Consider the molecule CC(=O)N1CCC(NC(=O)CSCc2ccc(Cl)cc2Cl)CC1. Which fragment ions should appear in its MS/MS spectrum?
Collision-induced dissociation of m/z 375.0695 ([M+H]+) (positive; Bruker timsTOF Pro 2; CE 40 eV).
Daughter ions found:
84.081 (13), 126.092 (10), 143.119 (2), 158.977 (100)
